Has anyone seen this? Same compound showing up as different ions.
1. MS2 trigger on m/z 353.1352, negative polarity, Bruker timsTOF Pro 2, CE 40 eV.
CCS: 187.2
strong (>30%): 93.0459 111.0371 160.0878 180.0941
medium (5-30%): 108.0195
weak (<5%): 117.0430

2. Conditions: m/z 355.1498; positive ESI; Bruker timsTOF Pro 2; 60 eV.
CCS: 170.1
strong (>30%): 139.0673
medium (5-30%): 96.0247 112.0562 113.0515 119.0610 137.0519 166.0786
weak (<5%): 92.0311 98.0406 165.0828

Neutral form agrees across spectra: 354.1425 from 353.1352 as [M-H]-; 354.1425 from 355.1498 as [M+H]+.
Q: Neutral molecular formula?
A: C15H17F3N6O
Q: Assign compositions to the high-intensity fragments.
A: from the [M-H]- precursor, 180.0941 C9H11FN3-; 160.0878 C9H10N3-; 108.0195 C4H2N3O-; 93.0459 C5H5N2-
Q: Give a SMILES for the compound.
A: O=C(Nc1cnn(CC(F)F)c1)N1CCN(c2ncccc2F)CC1
